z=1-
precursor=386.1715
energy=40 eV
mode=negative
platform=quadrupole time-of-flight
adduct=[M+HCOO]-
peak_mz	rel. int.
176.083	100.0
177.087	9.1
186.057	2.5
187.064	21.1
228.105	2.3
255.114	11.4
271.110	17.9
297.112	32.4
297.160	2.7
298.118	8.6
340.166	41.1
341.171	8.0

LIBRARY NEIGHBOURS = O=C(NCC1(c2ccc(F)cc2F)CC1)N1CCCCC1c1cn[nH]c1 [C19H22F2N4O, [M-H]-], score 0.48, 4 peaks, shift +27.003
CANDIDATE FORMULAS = C19H23N3O3 (-1.9 ppm), C14H32ClN3S2 (+2.0 ppm), C14H26F3N3OS (-4.6 ppm); 43 CHNOPSFCl formulas within 10 ppm
FORMULA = C19H23N3O3
PRECURSOR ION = C20H24N3O5-
FRAGMENTS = 340.166 C19H22N3O3-; 271.110 C15H15N2O3-; 187.064 C11H9NO2-; 176.083 C9H10N3O-
GROUPS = amide; phenol; benzene ring; pyrrolidine
SMILES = CC(C)c1noc(C23CCCC2CN(C(=O)c2cccc(O)c2)C3)n1
